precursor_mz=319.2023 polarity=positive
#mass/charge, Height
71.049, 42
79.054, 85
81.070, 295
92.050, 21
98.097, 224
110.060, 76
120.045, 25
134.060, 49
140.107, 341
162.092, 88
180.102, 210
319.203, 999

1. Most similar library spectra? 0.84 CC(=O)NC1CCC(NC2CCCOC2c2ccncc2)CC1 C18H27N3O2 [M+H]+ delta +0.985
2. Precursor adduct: [M+H]+
3. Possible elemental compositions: C18H26N2O3 (+2.1 ppm), C12H27N6O2P (+5.4 ppm), C18H26F4 (-6.4 ppm), C15H30N2O3S (-8.5 ppm), C13H24F2N6O (-9.2 ppm); 17 CHNOPSFCl formulas within 10 ppm
4. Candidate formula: C18H26N2O3
5. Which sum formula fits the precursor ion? C18H27N2O3+
6. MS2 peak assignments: 180.102 C10H14NO2+, 162.092 C10H12NO+, 140.107 C8H14NO+, 98.097 C6H12N+, 81.070 C6H9+
7. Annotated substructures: amide, aniline nitrogen, benzene ring
8. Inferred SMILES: C1(Nc2ccccc2OC2CCOC2)CCC(NC(C)=O)CC1
9. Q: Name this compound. N-(4-{[2-(oxolan-3-yloxy)phenyl]amino}cyclohexyl)acetamide
10. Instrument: Bruker timsTOF Pro 2
11. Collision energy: 20/40/60 eV combined
12. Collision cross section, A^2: 172.9
